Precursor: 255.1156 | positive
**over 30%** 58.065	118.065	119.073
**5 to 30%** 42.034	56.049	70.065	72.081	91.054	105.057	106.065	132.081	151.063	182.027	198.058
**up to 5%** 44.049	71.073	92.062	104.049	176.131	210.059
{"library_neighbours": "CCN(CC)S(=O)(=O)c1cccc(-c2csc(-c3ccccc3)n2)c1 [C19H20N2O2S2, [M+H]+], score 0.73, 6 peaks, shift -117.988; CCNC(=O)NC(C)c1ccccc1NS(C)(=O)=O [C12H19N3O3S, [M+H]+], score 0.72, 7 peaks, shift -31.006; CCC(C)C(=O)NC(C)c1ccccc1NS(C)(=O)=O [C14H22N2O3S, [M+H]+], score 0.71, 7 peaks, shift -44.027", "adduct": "[M+H]+", "candidate_formulas": "C11H20ClFO3 (-0.7 ppm), C12H18N2O2S (-2.3 ppm), C13H19O3P (+4.5 ppm); 10 CHNOPSFCl formulas within 5 ppm", "formula": "C12H18N2O2S", "precursor_ion": "C12H19N2O2S+", "smiles": "c1(S(C)(=O)=O)ccc(N2CCN(C)CC2)cc1", "instrument": "Orbitrap ID-X", "collision_energy": "NCE 60%"}
